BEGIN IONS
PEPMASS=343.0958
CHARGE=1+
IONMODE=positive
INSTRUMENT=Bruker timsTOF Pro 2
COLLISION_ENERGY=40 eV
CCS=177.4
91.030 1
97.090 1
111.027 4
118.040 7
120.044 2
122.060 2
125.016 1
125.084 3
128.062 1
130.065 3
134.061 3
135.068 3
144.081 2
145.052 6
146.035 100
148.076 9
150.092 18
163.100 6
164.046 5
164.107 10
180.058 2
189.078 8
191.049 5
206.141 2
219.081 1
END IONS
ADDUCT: [M+H]+
PRECURSOR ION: C17H16ClN4O2+
FRAGMENTS: 189.078 C9H9N4O+; 164.107 C10H14NO+; 148.076 C9H10NO+; 146.035 C7H4N3O+; 145.052 C7H5N4+; 118.040 C6H4N3+
FORMULA: C17H15ClN4O2
RDBE: 12
GROUPS: amide, benzene ring, morpholine, imidazole, pyrimidine, aryl chloride
SMILES: O=C(c1cn2cccnc2n1)N1CCOC(c2ccccc2Cl)C1
